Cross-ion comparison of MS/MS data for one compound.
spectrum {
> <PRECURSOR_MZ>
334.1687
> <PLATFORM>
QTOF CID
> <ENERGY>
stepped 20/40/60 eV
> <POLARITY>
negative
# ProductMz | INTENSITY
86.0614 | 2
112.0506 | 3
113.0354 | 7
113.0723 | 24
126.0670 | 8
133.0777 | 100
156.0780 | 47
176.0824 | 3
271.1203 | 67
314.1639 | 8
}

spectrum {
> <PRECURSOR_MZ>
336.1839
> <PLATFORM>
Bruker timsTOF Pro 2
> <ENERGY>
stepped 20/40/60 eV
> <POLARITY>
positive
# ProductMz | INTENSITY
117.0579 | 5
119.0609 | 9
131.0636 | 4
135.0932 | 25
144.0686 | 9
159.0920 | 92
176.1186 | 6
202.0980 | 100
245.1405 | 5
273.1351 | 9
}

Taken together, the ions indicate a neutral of 335.1760 from 334.1687 as [M-H]-, 335.1766 from 336.1839 as [M+H]+.
Formula	C16H22FN5O2
Fragments	from the [M-H]- precursor, 314.1639 C16H20N5O2-; 271.1203 C14H15N4O2-; 156.0780 C6H10N3O2-; 133.0777 C8H9N2-; 113.0723 C5H9N2O-
Smiles	CC(NC(=O)NCCc1nn(C)c2ccccc12)C(=O)NCCF
